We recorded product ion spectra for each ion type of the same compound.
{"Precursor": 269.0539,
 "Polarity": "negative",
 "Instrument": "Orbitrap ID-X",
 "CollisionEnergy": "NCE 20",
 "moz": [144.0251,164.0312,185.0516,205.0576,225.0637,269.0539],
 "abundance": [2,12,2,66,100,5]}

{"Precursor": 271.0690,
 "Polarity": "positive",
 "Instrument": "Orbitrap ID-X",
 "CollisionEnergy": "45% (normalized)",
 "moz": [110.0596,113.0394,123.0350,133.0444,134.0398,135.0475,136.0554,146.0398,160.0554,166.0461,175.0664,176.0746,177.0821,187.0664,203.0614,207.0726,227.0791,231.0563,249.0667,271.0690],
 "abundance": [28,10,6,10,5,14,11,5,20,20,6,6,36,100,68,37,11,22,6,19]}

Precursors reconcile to 270.0612 from 269.0539 as [M-H]-; 270.0617 from 271.0690 as [M+H]+.
Neutral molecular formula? C12H9F3N2O2. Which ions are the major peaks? from the [M-H]- precursor, 225.0637 C11H8F3N2-; 205.0576 C11H7F2N2-. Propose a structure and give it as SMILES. Cc1nn(-c2cccc(F)c2)c(C(F)F)c1C(=O)O.
